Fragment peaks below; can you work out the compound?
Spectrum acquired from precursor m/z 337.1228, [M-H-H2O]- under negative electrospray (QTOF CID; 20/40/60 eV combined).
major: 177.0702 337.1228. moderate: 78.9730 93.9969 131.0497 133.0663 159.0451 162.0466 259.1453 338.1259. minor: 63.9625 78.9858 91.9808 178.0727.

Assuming [M-H-H2O]-, subtracting the adduct gives 337.1228 + 19.0178 = 356.1406 Da for the neutral.
Within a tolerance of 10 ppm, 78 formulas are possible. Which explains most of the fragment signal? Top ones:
C16H24N2O5S +0.1 ppm, 97%
C15H22FN4O3P -2.0 ppm, 95%
C10H25N6O4PS +3.0 ppm, 93%
C13H25FN2O6S -3.1 ppm, 90%
Fragment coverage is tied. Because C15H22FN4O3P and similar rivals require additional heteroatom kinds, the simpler C16H24N2O5S is chosen (+0.1 ppm; RDBE 6).
Sub-formulas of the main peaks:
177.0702 C6H13N2O2S-, loss of C10H8O2
162.0466 C5H10N2O2S-, loss of C11H11O2
159.0451 C10H7O2-, loss of C6H14N2O2S
133.0663 C9H9O-, loss of C7H12N2O3S
131.0497 C9H7O-, loss of C7H14N2O3S
93.9969 CH4NO2S-, loss of C15H17NO2
78.9730 HNO2S-, loss of C16H20NO2
Fragment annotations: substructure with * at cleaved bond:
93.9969 *N(C)S(*)(=O)=O
The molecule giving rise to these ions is COC(=O)c1ccc(CN(C)S(=O)(=O)N2CC(C)OC(C)C2)cc1 (C16H24N2O5S).
